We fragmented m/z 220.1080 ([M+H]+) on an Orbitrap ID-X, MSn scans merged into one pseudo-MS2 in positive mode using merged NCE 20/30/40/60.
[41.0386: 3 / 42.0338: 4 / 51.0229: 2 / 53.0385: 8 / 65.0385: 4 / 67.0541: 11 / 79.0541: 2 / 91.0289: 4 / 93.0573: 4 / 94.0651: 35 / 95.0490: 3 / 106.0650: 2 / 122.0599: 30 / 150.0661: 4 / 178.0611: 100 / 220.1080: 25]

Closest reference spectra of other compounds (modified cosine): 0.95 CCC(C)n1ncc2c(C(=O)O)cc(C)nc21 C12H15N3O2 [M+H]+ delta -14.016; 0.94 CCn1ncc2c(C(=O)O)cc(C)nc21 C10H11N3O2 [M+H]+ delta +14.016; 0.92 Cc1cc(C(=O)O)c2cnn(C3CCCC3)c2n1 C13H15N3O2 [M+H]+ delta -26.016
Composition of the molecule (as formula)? C11H13N3O2
Connectivity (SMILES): CC(C)n1ncc2c(C(=O)O)cc(C)nc21
